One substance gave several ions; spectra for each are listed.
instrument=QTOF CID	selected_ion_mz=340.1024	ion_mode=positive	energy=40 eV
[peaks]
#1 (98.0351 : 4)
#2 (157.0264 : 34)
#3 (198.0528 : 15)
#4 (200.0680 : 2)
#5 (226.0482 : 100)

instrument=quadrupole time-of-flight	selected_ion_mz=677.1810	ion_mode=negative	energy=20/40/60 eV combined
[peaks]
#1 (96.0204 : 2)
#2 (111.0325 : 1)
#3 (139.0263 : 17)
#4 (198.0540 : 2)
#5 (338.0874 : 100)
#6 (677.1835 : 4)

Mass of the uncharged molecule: 339.0951 from 340.1024 as [M+H]+; 339.0941 from 677.1810 as [2M-H]-.
FORMULA: C14H12F3N5O2
FRAGMENTS: from the [M+H]+ precursor, 226.0482 C11H7F3NO+; 198.0528 C10H7F3N+; 98.0351 C3H4N3O+
SMILES: Cn1c(C(=O)NCc2n[nH]c(=O)[nH]2)cc2cc(C(F)(F)F)ccc21
